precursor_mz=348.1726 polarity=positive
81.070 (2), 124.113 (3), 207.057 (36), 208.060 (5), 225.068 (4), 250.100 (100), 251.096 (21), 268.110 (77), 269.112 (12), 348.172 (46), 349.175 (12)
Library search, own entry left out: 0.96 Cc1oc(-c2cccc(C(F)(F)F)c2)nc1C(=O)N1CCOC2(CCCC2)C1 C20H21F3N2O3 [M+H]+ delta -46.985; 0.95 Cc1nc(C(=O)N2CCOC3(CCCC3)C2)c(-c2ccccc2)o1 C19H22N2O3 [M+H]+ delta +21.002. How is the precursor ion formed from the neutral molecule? [M+H]+. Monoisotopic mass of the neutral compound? 347.1645. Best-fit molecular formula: C18H22FN3O3. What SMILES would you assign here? O=C1NCCN1c1ccc(F)c(C(=O)N2CCOCC23CCCC3)c1. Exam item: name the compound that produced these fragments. 1-(4-fluoro-3-{9-oxa-6-azaspiro[4.5]decane-6-carbonyl}phenyl)imidazolidin-2-one. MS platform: Bruker timsTOF Pro 2. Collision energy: 20 eV. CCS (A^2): 180.2.
